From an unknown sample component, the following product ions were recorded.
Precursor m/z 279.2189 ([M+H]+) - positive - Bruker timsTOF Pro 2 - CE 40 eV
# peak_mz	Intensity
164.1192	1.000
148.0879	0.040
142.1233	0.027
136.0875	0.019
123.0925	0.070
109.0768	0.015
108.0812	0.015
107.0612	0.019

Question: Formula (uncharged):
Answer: C15H26N4O
Question: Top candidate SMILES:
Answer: Cc1cc(C)nc(N(C)CCN2CCOC(C)(C)C2)n1
